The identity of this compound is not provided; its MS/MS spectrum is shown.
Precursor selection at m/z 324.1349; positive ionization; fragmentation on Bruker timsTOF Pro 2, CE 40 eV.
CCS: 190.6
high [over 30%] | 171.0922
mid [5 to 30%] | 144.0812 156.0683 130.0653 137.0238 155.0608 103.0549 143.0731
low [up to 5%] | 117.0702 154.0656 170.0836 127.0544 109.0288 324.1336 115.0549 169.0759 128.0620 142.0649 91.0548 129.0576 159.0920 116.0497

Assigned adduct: [M+H]+. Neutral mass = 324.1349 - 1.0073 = 323.1276 Da.
10 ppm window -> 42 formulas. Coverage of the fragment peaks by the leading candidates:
C15H18FN3O4 -1.6 ppm, 100%
C18H17N3O3 +2.0 ppm, 100%
C15H21N3O3S -8.5 ppm, 100%
Result: C18H17N3O3 (+2.0 ppm, RDBE 12). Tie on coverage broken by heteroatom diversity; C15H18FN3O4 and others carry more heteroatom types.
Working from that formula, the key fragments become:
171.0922 C11H11N2+, loss of C7H7NO3
170.0836 C11H10N2+, loss of C7H8NO3
156.0683 C10H8N2+, loss of C8H10NO3
155.0608 C10H7N2+, loss of C8H11NO3
154.0656 C11H8N+, loss of C7H10N2O3
137.0238 C7H5O3+, loss of C11H13N3
109.0288 C6H5O2+, loss of C12H13N3O
Portions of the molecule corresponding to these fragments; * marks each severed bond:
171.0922 *Cc1cccc(-c2cnn(C)c2)c1
170.0836 *Cc1cccc(-c2cnn(C)c2)c1
156.0683 *c1cccc(-c2cnn(C)c2)c1
155.0608 *c1cccc(-c2cnn(C)c2)c1
Everything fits Cn1cc(-c2cccc(CNC(=O)c3cc(O)cc(O)c3)c2)cn1, a C18H17N3O3 molecule.
